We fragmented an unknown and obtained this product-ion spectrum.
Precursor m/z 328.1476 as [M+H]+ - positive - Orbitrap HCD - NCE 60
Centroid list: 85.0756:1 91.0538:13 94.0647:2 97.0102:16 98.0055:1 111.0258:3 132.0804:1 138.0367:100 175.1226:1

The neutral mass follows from [M+H]+ as 328.1476 - 1.0073 = 327.1403 Da.
5 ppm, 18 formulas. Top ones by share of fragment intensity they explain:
C8H19F2N9OS +0.6 ppm, 100%
C18H21N3OS -0.6 ppm, 100%
C15H19F2N3O3 +2.7 ppm, 100%
C11H18FN9S +4.1 ppm, 100%
Coverage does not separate C18H21N3OS from C15H19F2N3O3; the formula is C18H21N3OS (-0.6 ppm, RDBE 10).
Diagnostic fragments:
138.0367 C7H8NS+, loss of C11H14N2O
91.0538 C7H7+, loss of C11H15N3OS; benzyl/tropylium
Bond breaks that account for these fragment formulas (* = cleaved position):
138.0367 *Cc1nc2c(s1)CCC2
91.0538 *Cc1ccccc1
Formula C18H21N3OS - structure C1CCc2nc(CN3CCN(Cc4ccccc4)C(=O)C3)sc21.
